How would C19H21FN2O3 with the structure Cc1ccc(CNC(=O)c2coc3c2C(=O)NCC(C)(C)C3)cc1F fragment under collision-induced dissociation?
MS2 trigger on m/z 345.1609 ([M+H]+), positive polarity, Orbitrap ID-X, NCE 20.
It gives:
strong (>30%): 345.1610 206.0813 123.0605
medium (5-30%): 223.1080
weak (<5%): 302.1555 205.0974 133.1013
